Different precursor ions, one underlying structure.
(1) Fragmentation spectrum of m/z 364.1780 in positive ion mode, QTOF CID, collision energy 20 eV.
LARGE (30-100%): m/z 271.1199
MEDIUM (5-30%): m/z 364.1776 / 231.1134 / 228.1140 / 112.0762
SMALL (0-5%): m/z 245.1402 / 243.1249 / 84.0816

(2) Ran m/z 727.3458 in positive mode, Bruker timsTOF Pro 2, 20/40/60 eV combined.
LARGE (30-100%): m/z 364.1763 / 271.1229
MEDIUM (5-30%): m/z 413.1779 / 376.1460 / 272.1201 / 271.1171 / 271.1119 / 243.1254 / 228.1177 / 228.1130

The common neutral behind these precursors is 363.1707 from 364.1780 as [M+H]+; 363.1693 from 727.3458 as [2M+H]+.
Question: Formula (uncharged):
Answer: C20H21N5O2
Question: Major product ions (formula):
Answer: from the [2M+H]+ precursor, 364.1763 C20H22N5O2+, 243.1254 C13H15N4O+, 228.1130 C13H14N3O+
Question: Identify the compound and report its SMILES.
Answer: O=C(Nc1ccc2[nH]ncc2c1)C1CCCN(C(=O)Nc2ccccc2)C1
